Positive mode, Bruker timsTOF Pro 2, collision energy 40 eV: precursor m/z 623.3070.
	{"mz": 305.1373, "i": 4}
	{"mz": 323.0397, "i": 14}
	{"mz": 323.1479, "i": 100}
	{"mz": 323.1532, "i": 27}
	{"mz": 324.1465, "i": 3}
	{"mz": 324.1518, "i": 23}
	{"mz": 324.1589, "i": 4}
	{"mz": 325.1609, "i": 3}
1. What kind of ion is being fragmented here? [2M+Na]+
2. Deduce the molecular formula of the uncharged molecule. C16H20N4O2
